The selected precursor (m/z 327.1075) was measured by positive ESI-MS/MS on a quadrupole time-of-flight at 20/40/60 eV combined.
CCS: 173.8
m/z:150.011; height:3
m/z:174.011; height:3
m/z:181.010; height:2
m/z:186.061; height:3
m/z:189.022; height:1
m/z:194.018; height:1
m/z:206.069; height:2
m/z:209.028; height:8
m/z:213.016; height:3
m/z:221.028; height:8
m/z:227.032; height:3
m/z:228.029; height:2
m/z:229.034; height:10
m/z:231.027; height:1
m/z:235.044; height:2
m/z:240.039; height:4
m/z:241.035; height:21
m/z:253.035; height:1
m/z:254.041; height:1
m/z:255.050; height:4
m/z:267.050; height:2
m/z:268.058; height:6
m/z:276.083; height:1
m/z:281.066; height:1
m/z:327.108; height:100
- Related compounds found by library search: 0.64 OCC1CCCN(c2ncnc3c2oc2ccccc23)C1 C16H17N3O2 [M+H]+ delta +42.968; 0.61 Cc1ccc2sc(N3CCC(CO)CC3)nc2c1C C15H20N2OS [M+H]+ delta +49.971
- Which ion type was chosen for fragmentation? [M+H]+
- Neutral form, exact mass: 326.0997
- Anyone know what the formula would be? C16H17ClF2N2O
- Annotated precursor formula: C16H18ClF2N2O+
- Assign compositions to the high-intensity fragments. 241.035 C11H8ClF2N2+, 229.034 C10H8ClF2N2+, 221.028 C11H7ClFN2+
- Functional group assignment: alcohol; benzene ring; pyridine; pyrrolidine; aryl chloride
- Deduced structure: FC(F)c1cc(N2CCC(C)C2CO)c2cc(Cl)ccc2n1
